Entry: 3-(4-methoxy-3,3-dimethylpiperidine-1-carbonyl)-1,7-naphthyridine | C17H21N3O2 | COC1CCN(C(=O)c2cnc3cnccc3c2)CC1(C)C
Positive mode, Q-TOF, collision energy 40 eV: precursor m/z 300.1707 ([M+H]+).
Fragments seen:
84.0819=0.10,110.0972=0.05,129.0453=0.03,130.0531=0.18,131.0612=1.00,142.1235=0.04,145.0766=0.03,158.0845=0.14,159.0560=0.85,174.0668=0.04,268.1453=0.04,300.1715=0.68
Collision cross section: 179.2
